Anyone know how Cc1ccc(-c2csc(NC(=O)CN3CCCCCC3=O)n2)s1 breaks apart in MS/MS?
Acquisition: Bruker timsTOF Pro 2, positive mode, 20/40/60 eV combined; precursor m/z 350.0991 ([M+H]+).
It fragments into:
98.0974  38 [C6H12N+] / 126.0921  54 [C7H12NO+] / 154.0870  100 [C8H12NO2+] / 197.0208  12 [C8H9N2S2+] / 350.0996  2 [C16H20N3O2S2+]
CCS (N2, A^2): 184.0
